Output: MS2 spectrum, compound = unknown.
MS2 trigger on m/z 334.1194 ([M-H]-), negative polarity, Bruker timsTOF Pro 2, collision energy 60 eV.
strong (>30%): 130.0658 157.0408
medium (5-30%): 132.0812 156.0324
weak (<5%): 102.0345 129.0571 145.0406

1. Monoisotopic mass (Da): 335.1270
2. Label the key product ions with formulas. 157.0408 C9H5N2O-, 156.0324 C9H4N2O-, 145.0406 C8H5N2O-, 132.0812 C9H10N-, 130.0658 C9H8N-
3. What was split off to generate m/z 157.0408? C10H11NO2
4. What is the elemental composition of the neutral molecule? C19H17N3O3
5. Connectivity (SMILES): Cc1cccc2c1CCN2C(=O)Cn1c(=O)[nH]c2ccccc2c1=O
